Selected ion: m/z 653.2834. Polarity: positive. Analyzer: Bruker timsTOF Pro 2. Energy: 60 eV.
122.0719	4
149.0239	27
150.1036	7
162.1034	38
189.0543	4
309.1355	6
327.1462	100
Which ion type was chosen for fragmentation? [2M+H]+. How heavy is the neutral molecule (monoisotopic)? 326.1379. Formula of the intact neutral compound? C17H18N4O3. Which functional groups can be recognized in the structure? carboxylic acid, amide, benzene ring. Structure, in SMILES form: O=C(O)c1cccc(C(=O)NCc2nnc(C3CC3)n2C2CC2)c1. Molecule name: 3-{[(4,5-dicyclopropyl-4H-1,2,4-triazol-3-yl)methyl]carbamoyl}benzoic acid.
